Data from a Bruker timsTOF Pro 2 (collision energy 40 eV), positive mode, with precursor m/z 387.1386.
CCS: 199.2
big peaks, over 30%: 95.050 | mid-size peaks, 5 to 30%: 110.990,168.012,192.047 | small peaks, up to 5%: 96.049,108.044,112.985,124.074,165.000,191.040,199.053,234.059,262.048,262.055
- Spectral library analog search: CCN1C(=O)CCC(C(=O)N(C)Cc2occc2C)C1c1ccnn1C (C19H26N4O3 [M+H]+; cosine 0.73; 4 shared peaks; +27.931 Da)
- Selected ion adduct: [M+H]+
- Determine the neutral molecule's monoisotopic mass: 386.1300
- Assigned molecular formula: C20H22N2O4S
- Functional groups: amide, furan, thiophene
- Give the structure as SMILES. Cc1ccc(CN(C)C(=O)c2ccc(C(=O)N(C)Cc3ccc(C)o3)s2)o1
